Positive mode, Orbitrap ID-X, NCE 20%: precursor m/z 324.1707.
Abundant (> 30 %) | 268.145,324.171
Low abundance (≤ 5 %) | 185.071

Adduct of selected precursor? [M+H]+
Formulas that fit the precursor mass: C19H21N3O2 (+0.1 ppm), C10H23FN7O2P (-0.2 ppm), C16H25ClF3N (+2.0 ppm), C14H21F4N3O (+4.2 ppm), C17H26NO3P (-5.0 ppm); 15 CHNOPSFCl formulas within 5 ppm
What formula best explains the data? C19H21N3O2
Main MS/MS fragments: 268.145 C16H18N3O+
Candidate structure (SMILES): CCC(=O)N=c1n(C)c2ccccc2n1CCOc1ccccc1
